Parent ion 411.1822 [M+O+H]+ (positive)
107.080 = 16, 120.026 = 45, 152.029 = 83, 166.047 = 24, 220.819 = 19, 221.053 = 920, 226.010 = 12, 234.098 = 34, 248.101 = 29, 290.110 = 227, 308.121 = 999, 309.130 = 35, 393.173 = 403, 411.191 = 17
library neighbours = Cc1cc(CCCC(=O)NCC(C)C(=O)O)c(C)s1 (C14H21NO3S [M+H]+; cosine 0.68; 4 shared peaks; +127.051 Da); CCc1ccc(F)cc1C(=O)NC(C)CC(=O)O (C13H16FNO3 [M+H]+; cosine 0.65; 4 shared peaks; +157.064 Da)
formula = C19H24F2N4O3
fragments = 393.173 C19H23F2N4O3+, 308.121 C15H16F2N3O2+, 221.053 C11H7F2N2O+
smiles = Cc1cc(C(=O)N(C)CC(O)CN2CCOCC2)nn1-c1c(F)cccc1F
instrument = Bruker timsTOF Pro 2
collision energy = 20/40/60 eV combined
